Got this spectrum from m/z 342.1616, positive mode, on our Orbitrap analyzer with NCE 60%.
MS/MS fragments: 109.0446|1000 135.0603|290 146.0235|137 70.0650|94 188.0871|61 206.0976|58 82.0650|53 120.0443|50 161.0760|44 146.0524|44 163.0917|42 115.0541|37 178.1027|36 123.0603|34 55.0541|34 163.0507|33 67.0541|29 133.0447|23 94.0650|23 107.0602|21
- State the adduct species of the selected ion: [M+H]+
- Provide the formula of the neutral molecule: C19H20FN3O2
- Best-matching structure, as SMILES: NC(=O)c1ccc(NC(=O)N2CCCC2Cc2ccc(F)cc2)cc1
